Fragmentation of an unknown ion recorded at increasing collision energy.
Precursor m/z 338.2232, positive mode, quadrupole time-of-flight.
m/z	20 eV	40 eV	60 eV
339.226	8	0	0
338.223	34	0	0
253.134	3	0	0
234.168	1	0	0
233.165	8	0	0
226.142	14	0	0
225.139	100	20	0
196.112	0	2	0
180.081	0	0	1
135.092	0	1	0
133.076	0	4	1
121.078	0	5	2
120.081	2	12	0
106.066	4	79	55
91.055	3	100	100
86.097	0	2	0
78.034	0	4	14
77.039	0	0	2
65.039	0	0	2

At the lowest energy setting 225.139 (C15H17N2+) is the base peak; at the highest, 91.055 (C7H7+) is.
What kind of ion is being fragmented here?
[M+H]+
Which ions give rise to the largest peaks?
225.139 C15H17N2+, 120.081 C8H10N+, 106.066 C7H8N+, 91.055 C7H7+, 78.034 C5H4N+
State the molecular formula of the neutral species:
C21H27N3O
Give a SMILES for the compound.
CC(c1ccccn1)N(CC(=O)NC1CCCC1)Cc1ccccc1
